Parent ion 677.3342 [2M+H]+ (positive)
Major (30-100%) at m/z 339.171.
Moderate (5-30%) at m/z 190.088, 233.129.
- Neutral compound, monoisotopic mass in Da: 338.1630
- Assigned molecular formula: C20H22N2O3
- Assign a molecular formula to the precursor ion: C40H45N4O6+
- Compound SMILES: CCN(C)C(=O)c1cccc(C(=O)N2CCOc3ccccc3C2)c1
- Which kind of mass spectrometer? Bruker timsTOF Pro 2
- CE: 40 eV
- Collision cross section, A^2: 247.8
